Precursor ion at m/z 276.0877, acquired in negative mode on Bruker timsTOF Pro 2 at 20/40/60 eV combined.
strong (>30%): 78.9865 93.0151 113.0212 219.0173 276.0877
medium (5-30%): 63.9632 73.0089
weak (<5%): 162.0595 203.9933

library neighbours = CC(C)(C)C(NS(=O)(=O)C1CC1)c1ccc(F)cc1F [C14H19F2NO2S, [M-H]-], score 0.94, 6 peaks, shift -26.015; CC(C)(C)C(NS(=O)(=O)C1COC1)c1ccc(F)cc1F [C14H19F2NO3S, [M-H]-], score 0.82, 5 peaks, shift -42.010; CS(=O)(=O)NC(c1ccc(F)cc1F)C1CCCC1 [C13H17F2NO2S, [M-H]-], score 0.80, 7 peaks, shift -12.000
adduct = [M-H]-
candidate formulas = C12H17F2NO2S (+0.6 ppm), C12H12FN5O2 (-9.1 ppm), C10H11N7O3 (+9.5 ppm); 24 CHNOPSFCl formulas within 10 ppm
formula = C12H17F2NO2S
smiles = CC(C)(C)C(NS(C)(=O)=O)c1ccc(F)cc1F
